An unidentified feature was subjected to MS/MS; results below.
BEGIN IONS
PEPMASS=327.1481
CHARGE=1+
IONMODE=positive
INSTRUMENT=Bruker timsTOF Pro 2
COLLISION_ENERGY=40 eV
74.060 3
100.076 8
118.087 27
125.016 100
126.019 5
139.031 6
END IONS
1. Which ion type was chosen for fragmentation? [M+H]+
2. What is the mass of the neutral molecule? 326.1397
3. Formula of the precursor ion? C16H24ClN2O3+
4. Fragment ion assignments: 125.016 C7H6Cl+, 118.087 C5H12NO2+, 100.076 C5H10NO+
5. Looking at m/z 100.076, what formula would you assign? C5H10NO+
6. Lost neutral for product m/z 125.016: C9H18N2O3
7. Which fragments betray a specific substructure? 125.016 = chlorobenzyl, 100.076 = methylene-morpholinium
8. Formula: C16H23ClN2O3
9. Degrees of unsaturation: 6
10. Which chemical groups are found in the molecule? alcohol, urea, benzene ring, morpholine, aryl chloride
11. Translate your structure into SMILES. CC(C)C(NC(=O)N1CCOC(CO)C1)c1ccccc1Cl
